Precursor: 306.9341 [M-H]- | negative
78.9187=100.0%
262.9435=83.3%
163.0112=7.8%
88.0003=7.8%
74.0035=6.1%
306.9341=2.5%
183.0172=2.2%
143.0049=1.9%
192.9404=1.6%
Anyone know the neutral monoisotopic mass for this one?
307.9408
Q: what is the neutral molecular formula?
C9H4BrF3N2O2
Characteristic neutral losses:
CO2 (carbon dioxide) to 262.9435
Tentative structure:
O=C(O)c1cn2cc(Br)cc(C(F)(F)F)c2n1
Instrument:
Orbitrap ID-X, MSn scans merged into one pseudo-MS2
Energy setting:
stepped or merged NCE 20/30/40/60
